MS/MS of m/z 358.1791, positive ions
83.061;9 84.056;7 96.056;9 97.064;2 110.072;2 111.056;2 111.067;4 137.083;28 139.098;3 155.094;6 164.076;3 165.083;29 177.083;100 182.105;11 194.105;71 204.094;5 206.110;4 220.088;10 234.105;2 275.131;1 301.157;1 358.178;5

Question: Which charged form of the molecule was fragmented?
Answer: [M+H]+
Question: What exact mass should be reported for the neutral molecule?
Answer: 357.1713
Question: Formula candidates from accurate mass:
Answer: C17H20FN7O (+1.4 ppm), C22H22F3N (+3.9 ppm), C12H20F5N7 (+5.0 ppm), C19H26F3NS (-5.5 ppm), C11H25ClFN7O3 (+7.5 ppm); 52 CHNOPSFCl formulas within 10 ppm
Question: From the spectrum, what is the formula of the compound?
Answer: C17H20FN7O
Question: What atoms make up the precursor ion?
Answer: C17H21FN7O+
Question: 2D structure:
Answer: Cc1nnc2n1CC(C(=O)NCCc1nc3ccc(F)cc3n1C)NC2
Question: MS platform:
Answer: Bruker timsTOF Pro 2
Question: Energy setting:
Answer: 40 eV
Question: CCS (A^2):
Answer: 175.8
